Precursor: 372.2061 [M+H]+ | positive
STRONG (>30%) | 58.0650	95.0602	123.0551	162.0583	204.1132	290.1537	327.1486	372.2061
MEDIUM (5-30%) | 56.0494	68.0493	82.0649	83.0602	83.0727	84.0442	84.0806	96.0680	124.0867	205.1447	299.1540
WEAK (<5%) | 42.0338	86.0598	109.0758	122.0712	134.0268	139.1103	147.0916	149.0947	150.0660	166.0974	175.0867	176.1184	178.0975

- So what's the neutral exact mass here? 371.1991
- Formula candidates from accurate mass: C15H31ClFN3O4 (+0.3 ppm), C16H29N5O3S (-0.8 ppm), C11H24F3N9O2 (-4.5 ppm); 23 CHNOPSFCl formulas within 5 ppm
- What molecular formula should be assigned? C16H29N5O3S
- Key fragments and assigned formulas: 327.1486 C14H23N4O3S+; 204.1132 C11H14N3O+; 162.0583 C6H12NO2S+; 95.0602 C5H7N2+; 58.0650 C3H8N+
- Observed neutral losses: C2H7N (dimethylamine or ethylamine) to 327.1486
- Write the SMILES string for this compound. CCN(C1CCN(C(=O)C(c2cncn2C)N(C)C)CC1)S(C)(=O)=O
- Instrument: Orbitrap ID-X
- Energy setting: merged NCE 20/30/60
